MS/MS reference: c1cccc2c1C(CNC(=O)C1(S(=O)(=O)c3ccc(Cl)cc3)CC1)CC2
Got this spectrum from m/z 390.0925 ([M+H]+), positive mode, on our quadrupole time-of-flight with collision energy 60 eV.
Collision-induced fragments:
big peaks: 91.0548 [C7H7+], 111.0000 [C6H4Cl+], 116.0624 [C9H8+], 131.0859 [C10H11+], 138.9957
mid-size peaks: 115.0546 [C9H7+], 129.0704 [C10H9+]
small peaks: 75.0235 [C6H3+], 103.0547 [C8H7+], 128.0627 [C10H8+]
